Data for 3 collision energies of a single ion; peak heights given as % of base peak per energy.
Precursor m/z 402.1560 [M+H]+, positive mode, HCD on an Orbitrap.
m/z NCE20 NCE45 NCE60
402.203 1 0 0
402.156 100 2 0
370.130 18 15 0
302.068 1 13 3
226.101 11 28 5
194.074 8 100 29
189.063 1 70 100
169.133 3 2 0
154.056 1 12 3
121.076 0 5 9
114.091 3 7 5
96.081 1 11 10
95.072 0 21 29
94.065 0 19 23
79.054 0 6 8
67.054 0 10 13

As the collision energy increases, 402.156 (C17H23F3N5OS+) gives way to 189.063 (C8H8F3N2+) as the dominant ion.
Question: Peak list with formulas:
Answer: 370.130 C16H19F3N5S+, 226.101 C10H16N3OS+, 194.074 C9H12N3S+, 189.063 C8H8F3N2+, 96.081 C6H10N+, 94.065 C6H8N+, 67.054 C5H7+
Question: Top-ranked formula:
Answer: C17H22F3N5OS
Question: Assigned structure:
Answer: COCc1nsc(N2CCC(CN(C)c3cc(C(F)(F)F)ccn3)CC2)n1
